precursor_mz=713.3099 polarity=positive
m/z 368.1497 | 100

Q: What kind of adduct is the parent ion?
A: [2M+Na]+
Q: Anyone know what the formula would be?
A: C17H20FN5O2
Q: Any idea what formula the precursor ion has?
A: C34H40F2N10NaO4+
Q: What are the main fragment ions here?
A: 368.1497 C17H20FN5NaO2+
Q: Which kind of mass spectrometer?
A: Bruker timsTOF Pro 2
Q: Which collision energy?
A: stepped 20/40/60 eV
Q: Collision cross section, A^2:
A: 266.9
